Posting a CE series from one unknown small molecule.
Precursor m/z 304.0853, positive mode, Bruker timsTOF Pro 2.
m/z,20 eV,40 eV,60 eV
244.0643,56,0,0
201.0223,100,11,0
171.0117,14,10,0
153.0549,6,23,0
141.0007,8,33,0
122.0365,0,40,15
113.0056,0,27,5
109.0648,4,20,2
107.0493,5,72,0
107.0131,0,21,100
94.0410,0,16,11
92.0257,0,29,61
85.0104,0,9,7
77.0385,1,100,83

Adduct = [M+H]+
Fragments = 244.0643 C10H14NO4S+, 201.0223 C8H9O4S+, 171.0117 C7H7O3S+, 141.0007 C6H5O2S+, 122.0365 C7H6O2+, 109.0648 C7H9O+, 107.0493 C7H7O+, 94.0410 C6H6O+
Formula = C12H17NO6S
Smiles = COc1cccc(OC)c1S(=O)(=O)N(C)CCC(=O)O
